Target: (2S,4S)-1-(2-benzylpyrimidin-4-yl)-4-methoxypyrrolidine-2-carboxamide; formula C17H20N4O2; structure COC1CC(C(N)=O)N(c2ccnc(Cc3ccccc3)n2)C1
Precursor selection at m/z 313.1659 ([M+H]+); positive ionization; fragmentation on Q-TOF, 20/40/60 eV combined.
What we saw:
           m/z  интенсивность      отнесение
       313.167          100.0    C17H21N4O2+
       268.145           15.4     C16H18N3O+
       238.133            4.6      C15H16N3+
       236.119           35.3      C15H14N3+
       210.103           35.0      C13H12N3+
       198.103            6.1      C12H12N3+
       185.107            2.8
       184.098            3.4
       169.076            8.5       C11H9N2+
       132.056            5.8        C7H6N3+
        92.050            8.7
        91.055            6.3          C7H7+
CCS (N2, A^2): 176.8
